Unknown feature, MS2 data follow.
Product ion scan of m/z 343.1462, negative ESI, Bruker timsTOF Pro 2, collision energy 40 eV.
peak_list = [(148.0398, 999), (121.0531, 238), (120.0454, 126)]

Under [M-H]-, neutral M equals 343.1462 + 1.0073 = 344.1535 Da.
63 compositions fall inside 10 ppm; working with C19H21FN2O3 (-0.4 ppm; RDBE 10).
Taking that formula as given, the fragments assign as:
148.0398 C8H6NO2-, loss of C11H14FNO
121.0531 C7H7NO-, loss of C12H13FNO2
120.0454 C7H6NO-, loss of C12H14FNO2
Proposed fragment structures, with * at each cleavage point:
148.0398 *Oc1ccc(NC(*)=O)c(C)c1
121.0531 *Nc1ccc(O*)cc1C
120.0454 *Nc1ccc(O*)cc1C
Correct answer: CC(=O)NC(C)C(=O)Nc1ccc(OCc2cccc(F)c2)cc1C with formula C19H21FN2O3
